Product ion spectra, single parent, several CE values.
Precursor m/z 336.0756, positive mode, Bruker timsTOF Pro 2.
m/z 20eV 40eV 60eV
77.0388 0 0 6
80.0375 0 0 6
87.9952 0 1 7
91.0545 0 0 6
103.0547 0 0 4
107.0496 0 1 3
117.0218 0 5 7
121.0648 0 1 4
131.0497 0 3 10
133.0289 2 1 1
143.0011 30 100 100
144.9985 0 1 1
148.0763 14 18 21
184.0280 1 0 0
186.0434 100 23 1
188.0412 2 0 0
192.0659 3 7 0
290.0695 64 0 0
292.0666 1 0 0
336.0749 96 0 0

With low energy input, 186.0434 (C7H9ClN3O+) is the prominent product ion; with high energy input, 143.0011 (C5H4ClN2O+) is.
Anyone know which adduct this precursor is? [M+H]+
Which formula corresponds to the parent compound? C15H14ClN3O4
Proposed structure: Cn1ncc(Cl)c1C(=O)N1CCOc2ccccc2C1C(=O)O
